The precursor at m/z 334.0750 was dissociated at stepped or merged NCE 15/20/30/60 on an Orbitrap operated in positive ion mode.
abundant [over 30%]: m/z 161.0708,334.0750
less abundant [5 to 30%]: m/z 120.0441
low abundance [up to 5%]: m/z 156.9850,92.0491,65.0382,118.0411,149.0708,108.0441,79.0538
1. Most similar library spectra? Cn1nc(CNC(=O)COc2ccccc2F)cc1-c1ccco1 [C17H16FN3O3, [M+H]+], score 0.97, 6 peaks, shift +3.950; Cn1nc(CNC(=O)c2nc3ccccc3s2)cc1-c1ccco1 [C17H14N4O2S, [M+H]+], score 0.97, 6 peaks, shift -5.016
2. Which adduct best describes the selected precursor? [M+H]+
3. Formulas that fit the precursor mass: C16H13ClFN3O2 (-0.9 ppm), C11H13ClF5N3O (+3.0 ppm), C10H17F2NO7S (-5.0 ppm), C10H16N5O4PS (+5.0 ppm); 36 CHNOPSFCl formulas within 5 ppm
4. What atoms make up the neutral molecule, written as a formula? C16H13ClFN3O2
5. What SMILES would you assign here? Cn1nc(CNC(=O)c2ccc(F)cc2Cl)cc1-c1ccco1
